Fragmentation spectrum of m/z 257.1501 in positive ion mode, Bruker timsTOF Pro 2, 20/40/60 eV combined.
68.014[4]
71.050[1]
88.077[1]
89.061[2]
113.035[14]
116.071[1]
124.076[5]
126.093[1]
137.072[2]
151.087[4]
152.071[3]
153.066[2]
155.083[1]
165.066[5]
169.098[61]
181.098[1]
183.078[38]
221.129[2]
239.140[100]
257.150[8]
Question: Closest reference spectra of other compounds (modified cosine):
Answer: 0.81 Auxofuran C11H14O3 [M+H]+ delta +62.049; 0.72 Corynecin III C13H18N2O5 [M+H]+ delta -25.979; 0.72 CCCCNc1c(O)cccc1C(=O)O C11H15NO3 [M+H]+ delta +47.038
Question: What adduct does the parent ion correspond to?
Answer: [M+H]+
Question: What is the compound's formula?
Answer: C12H20N2O4
Question: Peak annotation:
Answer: 239.140 C12H19N2O3+, 183.078 C8H11N2O3+, 169.098 C8H13N2O2+, 165.066 C8H9N2O2+, 151.087 C8H11N2O+, 124.076 C7H10NO+, 113.035 C4H5N2O2+, 68.014 C3H2NO+
Question: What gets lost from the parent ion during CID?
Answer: H2O (water) to 239.140
Question: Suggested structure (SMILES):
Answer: CCC(C)c1cc(C(=O)NC(C)(CO)CO)on1
